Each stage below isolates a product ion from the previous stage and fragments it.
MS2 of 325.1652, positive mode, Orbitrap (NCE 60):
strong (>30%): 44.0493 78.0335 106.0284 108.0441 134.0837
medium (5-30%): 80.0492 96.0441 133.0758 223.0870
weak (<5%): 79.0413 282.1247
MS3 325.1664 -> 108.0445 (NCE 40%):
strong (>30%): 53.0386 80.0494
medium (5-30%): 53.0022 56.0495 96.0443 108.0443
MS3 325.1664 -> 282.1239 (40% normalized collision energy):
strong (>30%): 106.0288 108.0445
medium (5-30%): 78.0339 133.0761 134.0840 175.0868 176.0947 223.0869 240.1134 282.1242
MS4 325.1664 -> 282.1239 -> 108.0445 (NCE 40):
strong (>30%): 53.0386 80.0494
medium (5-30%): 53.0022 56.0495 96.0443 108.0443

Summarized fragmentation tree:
C18H21N4O2+ -(C12H15N3O)-> C6H6NO+
C18H21N4O2+ -(C2H5N)-> C16H16N3O2+ -(C10H10N2O)-> C6H6NO+
{"adduct": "[M+H]+", "formula": "C18H20N4O2", "smiles": "CC(N)CC(=O)Nc1ccc2c(c1)CCN2C(=O)c1cccnc1"}
